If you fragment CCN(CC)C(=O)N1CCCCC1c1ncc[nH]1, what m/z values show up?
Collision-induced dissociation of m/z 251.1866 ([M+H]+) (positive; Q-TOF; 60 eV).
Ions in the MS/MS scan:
intense at m/z 107.061 108.068 82.053 81.045 121.076 95.061.
moderate at m/z 119.061 72.045.
CCS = 156.7
